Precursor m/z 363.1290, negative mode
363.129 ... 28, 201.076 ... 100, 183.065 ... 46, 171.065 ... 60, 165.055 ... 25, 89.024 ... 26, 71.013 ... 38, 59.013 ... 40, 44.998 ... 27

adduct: [M-H]-
candidate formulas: C17H21FN4O2S (-1.8 ppm), C15H24O10 (-1.8 ppm), C14H27F3O3S2 (+2.5 ppm), C16H26Cl2F4 (+4.1 ppm); 50 CHNOPSFCl formulas within 5 ppm
formula: C15H24O10
fragments: 201.076 C9H13O5-, 183.065 C9H11O4-, 171.065 C8H11O4-, 165.055 C9H9O3-, 89.024 C3H5O3-, 71.013 C3H3O2-, 59.013 C2H3O2-, 44.998 CHO2-
class: Organic oxygen compounds / Organooxygen compounds
groups: alcohol, glycoside, epoxide
smiles: OCC1OC(OC2OCCC3C(O)C4OC4(CO)C23)C(O)C(O)C1O
name: Dihydrocatalpol
instrument: Orbitrap ID-X
collision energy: merged NCE 15/20/60
